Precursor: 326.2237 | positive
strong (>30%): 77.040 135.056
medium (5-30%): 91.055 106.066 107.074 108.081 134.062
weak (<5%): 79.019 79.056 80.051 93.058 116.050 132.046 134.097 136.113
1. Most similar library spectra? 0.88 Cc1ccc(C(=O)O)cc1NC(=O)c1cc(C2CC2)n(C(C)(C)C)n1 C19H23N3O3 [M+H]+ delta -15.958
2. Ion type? [M+H]+
3. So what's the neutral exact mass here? 325.2154
4. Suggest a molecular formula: C20H27N3O
5. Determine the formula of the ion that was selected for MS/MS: C20H28N3O+
6. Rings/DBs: 9
7. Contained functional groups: amide; benzene ring; pyrazole
8. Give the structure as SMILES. CCN(C(=O)c1cc(C2CC2)n(C(C)(C)C)n1)c1ccccc1C
9. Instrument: Bruker timsTOF Pro 2
10. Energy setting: 60 eV
11. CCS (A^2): 179.7
